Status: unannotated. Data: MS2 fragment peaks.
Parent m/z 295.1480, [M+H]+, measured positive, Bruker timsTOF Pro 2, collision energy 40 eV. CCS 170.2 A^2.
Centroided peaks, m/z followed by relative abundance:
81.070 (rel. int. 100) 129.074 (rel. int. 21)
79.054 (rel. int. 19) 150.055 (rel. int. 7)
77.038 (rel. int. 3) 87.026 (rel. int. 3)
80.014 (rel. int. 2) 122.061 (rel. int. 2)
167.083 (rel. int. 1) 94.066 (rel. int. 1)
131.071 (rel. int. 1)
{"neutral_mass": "294.1402", "precursor_ion": "C15H23N2O2S+", "formula": "C15H22N2O2S", "smiles": "C(=O)(NC1CCCCC1SC)c1onc2c1CCCC2"}
